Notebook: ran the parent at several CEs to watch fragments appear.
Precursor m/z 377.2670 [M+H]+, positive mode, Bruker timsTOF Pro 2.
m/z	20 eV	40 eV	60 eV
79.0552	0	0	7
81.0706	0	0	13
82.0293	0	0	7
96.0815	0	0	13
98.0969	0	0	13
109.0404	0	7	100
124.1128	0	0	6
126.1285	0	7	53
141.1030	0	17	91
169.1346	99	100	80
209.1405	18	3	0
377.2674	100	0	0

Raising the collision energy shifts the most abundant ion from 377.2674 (C19H33N6O2+) to 109.0404 (C5H5N2O+).
What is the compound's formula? C19H32N6O2
Structure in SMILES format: CCN1CCCCC1CNC(=O)N1CCC(NC(=O)c2cnn(C)c2)CC1
